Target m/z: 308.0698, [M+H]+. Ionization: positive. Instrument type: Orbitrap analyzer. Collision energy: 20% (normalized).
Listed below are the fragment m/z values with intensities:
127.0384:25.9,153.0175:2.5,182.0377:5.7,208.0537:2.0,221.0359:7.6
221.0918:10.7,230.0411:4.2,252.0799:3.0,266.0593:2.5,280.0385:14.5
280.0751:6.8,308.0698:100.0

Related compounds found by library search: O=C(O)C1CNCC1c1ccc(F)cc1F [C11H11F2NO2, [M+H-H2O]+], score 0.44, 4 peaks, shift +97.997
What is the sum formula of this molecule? C13H13N3O4S
Key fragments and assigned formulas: 280.0751 C12H14N3O3S+; 280.0385 C11H10N3O4S+; 127.0384 C6H7O3+
Annotated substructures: amide; methoxy
Structure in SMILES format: c1(C(=O)Nc2nnc(C3CCC3)s2)cc(=O)c(OC)co1
